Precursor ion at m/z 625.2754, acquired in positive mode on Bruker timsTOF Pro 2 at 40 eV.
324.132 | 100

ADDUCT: [2M+Na]+
FORMULA: C16H19N3O3
FRAGMENTS: 324.132 C16H19N3NaO3+
SMILES: COc1ncccc1NC(=O)N(Cc1ccc(C)o1)C1CC1
